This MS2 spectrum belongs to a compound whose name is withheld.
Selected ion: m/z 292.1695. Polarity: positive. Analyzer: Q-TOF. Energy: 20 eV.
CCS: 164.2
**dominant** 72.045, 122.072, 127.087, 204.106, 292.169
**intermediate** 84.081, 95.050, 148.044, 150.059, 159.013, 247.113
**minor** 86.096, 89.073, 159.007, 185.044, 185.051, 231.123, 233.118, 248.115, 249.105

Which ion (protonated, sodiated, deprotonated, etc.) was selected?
[M+H]+
Neutral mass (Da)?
291.1617
Which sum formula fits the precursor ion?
C12H26N3O3S+
Which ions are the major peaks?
247.113 C10H19N2O3S+; 204.106 C9H18NO2S+; 127.087 C6H11N2O+; 122.072 C6H8N3+; 72.045 C3H6NO+
Are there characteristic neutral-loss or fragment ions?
84.081 = tetrahydropyridinium (piperidine type)
Which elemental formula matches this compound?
C12H25N3O3S
Annotated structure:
CC(C)CS(=O)(=O)N1CCC(NC(=O)N(C)C)CC1
